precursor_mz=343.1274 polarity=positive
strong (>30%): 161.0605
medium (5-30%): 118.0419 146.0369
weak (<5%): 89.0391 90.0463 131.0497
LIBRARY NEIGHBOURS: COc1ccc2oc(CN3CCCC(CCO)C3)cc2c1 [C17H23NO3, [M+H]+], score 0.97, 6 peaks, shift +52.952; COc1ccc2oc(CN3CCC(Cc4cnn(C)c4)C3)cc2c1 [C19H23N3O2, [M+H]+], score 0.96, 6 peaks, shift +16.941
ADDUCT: [M+H]+
NEUTRAL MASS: 342.1191
CANDIDATE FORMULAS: C17H21F2O3P (+1.4 ppm), C15H22ClF3O3 (-2.4 ppm), C16H17F3N2O3 (+2.9 ppm); 76 CHNOPSFCl formulas within 10 ppm
FORMULA: C16H17F3N2O3
FRAGMENTS: 118.0419 C8H6O+
SMILES: COc1ccc2oc(CN3CC(C(N)=O)C(C(F)(F)F)C3)cc2c1
INSTRUMENT: Bruker timsTOF Pro 2
COLLISION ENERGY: 20/40/60 eV combined
CCS: 177.1
